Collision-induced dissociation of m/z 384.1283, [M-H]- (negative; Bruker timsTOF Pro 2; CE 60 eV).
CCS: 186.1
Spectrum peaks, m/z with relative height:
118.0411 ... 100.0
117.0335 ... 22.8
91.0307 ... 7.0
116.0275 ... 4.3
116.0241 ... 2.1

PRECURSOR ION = C19H16F2N5O2-
FRAGMENTS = 118.0411 C6H4N3-, 91.0307 C5H3N2-
FORMULA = C19H17F2N5O2
RDBE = 13
GROUPS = amide; lactam; benzene ring; pyridine; imidazole; aryl fluoride
NAME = N-{1-[(2,4-difluorophenyl)methyl]-2-oxopiperidin-3-yl}-3H-imidazo[4,5-b]pyridine-5-carboxamide
SMILES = C1CCN(Cc2ccc(F)cc2F)C(=O)C1NC(=O)c1ccc2nc[nH]c2n1
